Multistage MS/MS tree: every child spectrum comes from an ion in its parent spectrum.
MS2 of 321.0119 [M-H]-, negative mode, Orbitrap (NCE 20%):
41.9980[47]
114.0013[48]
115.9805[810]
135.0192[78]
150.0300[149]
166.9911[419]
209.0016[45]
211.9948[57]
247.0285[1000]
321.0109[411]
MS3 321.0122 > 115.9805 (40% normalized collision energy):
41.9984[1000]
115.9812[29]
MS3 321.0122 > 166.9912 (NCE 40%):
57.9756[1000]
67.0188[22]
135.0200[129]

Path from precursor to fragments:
C12H9N4O3S2- -(C6H6N2OS)-> C6H3N2O2S-
{"formula": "C12H10N4O3S2", "smiles": "Cc1csc(NC(=O)CSc2nnc(-c3ccco3)o2)n1", "name": "2-[[5-(furan-2-yl)-1,3,4-oxadiazol-2-yl]sulfanyl]-N-(4-methyl-1,3-thiazol-2-yl)acetamide"}
